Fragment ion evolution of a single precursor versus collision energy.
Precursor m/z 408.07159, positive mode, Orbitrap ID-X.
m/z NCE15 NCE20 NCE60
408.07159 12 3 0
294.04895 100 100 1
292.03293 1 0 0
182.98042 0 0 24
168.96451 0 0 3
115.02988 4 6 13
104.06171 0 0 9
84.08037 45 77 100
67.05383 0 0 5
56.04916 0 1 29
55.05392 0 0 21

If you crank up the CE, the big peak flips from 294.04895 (C14H17BrNO+) to 84.08037 (C5H10N+).
Adduct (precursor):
[M+H]+
Provide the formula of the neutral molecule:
C18H19BrFN3O2
Propose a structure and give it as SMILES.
O=C(CCc1ccccc1Br)N1CCC(Oc2ncc(F)cn2)CC1
